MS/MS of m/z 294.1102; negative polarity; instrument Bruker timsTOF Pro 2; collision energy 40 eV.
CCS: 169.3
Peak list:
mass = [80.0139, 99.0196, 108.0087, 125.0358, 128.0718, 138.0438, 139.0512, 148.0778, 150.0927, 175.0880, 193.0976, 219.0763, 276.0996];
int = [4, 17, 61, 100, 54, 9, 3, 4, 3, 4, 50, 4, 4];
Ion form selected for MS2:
[M-H]-
Determine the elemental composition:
C13H17N3O5
Molecule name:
1-[2-(3-methyl-2,4-dioxo-1,2,3,4-tetrahydropyrimidin-1-yl)acetyl]piperidine-2-carboxylic acid
Structure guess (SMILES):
Cn1c(=O)ccn(CC(=O)N2CCCCC2C(=O)O)c1=O
